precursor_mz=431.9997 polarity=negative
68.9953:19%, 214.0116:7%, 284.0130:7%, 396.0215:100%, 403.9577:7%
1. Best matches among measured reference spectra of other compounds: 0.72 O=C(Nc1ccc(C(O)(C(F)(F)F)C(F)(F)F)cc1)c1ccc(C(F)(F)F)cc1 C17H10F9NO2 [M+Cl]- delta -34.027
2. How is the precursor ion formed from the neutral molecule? [M+Cl]-
3. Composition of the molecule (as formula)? C16H10ClF6NO2
4. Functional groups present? amide, alcohol, benzene ring, trifluoromethyl, aryl chloride
5. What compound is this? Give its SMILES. OC(c1ccc(NC(=O)c2ccccc2Cl)cc1)(C(F)(F)F)C(F)(F)F
6. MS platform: Orbitrap ID-X
7. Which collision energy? NCE 15/20/60 merged
